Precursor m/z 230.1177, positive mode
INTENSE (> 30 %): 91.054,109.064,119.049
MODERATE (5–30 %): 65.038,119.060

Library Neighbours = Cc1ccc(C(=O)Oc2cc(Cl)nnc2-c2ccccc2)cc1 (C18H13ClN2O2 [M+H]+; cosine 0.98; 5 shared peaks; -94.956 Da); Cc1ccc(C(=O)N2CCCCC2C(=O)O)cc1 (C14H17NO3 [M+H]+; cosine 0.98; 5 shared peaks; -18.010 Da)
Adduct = [M+H-H2O]+
Neutral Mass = 247.1208
Candidate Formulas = C14H17NO3 (+0.6 ppm), C12H19F2NS (+1.5 ppm), C8H18N5O2P (+4.8 ppm); 6 CHNOPSFCl formulas within 5 ppm
Formula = C14H17NO3
Fragments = 119.049 C8H7O+; 91.054 C7H7+; 65.038 C5H5+
Smiles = Cc1ccc(C(=O)N2CCCC(C(=O)O)C2)cc1
Instrument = Orbitrap ID-X
Collision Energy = 60% (normalized)
